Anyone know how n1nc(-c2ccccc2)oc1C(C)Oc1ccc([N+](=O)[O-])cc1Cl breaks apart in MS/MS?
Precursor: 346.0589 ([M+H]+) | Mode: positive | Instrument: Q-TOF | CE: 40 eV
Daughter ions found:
77.0387 11 C6H5+
103.0418 6
104.0496 4
105.0337 57
115.0543 4
117.0702 14
118.0530 20 C7H6N2+
130.0657 13
145.0648 5
145.0763 5 C9H9N2+
173.0716 100 C10H9N2O+
174.0791 87
